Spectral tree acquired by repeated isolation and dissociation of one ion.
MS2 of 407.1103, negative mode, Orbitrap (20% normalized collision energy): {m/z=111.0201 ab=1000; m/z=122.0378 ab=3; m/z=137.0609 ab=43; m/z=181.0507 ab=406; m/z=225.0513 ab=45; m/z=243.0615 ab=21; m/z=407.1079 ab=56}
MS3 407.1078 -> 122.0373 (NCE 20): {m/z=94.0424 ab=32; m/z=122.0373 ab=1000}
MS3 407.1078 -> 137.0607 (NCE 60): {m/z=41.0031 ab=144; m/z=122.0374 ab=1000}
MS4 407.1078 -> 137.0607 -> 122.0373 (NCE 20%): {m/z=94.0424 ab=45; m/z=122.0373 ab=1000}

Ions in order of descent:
C18H19N2O9- -(C11H13N2O7)-> C7H6O2-
C18H19N2O9- -(C10H10N2O7)-> C8H9O2- -(CH3)-> C7H6O2-
- which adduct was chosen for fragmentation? [M-H]-
- From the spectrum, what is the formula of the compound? C18H20N2O9
- Classification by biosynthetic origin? Carbohydrates; Nucleosides; Pyrimidine nucleos(t)ides
- Name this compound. Kipukasin I
- Tentative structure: COc1cc(O)cc(C)c1C(=O)OC1C(CO)OC(n2ccc(=O)[nH]c2=O)C1O
